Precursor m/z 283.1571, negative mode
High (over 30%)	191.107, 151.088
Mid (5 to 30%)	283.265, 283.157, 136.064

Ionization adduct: [M-H]-. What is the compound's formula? C16H20N4O. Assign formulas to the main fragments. 191.107 C10H13N3O-; 151.088 C8H11N2O-; 136.064 C7H8N2O-. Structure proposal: CC(C)(C)c1nn(Cc2cccnc2)c(O)c1CCC#N. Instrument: Bruker timsTOF Pro 2. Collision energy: stepped 20/40/60 eV. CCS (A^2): 172.8.
